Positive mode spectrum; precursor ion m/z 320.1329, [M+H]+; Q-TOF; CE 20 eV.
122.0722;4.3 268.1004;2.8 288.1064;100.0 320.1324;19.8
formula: C15H15F2N5O
groups: methoxy, aniline nitrogen, nitrile, benzene ring, aryl fluoride
name: 3,5-difluoro-4-{[2-(methoxymethyl)-5H,6H,7H,8H-[1,2,4]triazolo[1,5-a]pyridin-6-yl]amino}benzonitrile
smiles: COCc1nc2n(n1)CC(Nc1c(F)cc(C#N)cc1F)CC2
